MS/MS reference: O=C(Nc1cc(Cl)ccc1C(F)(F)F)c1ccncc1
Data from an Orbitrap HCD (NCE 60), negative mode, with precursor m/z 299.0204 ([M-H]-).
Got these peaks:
#Mass | Abund
41.9980 | 0.209
65.9978 | 0.080
68.9951 | 0.080
78.0342 | 0.064
156.0057 | 0.129
171.9759 | 0.046
184.0005 | 0.615
194.9817 | 0.079
199.9710 | 0.067
219.9770 | 1.000
299.0193 | 0.081
